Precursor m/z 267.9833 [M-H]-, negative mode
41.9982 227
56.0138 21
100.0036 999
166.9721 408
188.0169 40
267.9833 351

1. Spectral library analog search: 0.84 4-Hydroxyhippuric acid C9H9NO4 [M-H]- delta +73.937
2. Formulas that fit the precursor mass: C6H9Cl2N5OS (+0.3 ppm), C9H10ClF2NS2 (-2.0 ppm), C12F5NO (+2.1 ppm), C11H8ClNO3S (-2.8 ppm), C9H2ClF2N5O (-3.8 ppm); 17 CHNOPSFCl formulas within 5 ppm
3. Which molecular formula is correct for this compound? C11H8ClNO3S
4. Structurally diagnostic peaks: 41.9982 = cyanate
5. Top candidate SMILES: O=C(O)CNC(=O)c1sc2ccccc2c1Cl
6. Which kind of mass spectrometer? Orbitrap ID-X
7. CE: NCE 15/20/60 merged
